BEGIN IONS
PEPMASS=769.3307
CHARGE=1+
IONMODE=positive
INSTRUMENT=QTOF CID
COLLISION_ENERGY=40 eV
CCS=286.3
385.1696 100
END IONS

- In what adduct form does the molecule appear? [2M+H]+
- Monoisotopic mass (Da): 384.1620
- Assigned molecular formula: C20H24N4O2S
- Determine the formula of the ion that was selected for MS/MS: C40H49N8O4S2+
